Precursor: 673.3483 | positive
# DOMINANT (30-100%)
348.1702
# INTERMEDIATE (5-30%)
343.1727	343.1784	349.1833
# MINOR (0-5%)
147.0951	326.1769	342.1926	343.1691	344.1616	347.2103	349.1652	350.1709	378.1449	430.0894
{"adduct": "[2M+Na]+", "formula": "C19H23N3O2", "instrument": "Bruker timsTOF Pro 2", "collision_energy": "stepped 20/40/60 eV", "ccs": "267.6"}
